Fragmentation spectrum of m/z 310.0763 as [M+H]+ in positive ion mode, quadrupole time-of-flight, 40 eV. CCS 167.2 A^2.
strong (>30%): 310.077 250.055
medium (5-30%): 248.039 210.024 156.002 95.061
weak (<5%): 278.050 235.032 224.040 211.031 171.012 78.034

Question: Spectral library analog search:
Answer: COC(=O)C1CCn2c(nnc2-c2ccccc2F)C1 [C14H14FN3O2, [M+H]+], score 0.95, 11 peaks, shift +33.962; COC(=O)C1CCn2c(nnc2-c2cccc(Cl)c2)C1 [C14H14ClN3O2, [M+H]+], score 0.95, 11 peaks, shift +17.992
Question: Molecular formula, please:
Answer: C14H13ClFN3O2
Question: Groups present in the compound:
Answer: ester, methoxy, benzene ring, aryl fluoride, aryl chloride
Question: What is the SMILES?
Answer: n1nc(-c2ccc(Cl)cc2F)n2c1CC(C(=O)OC)CC2
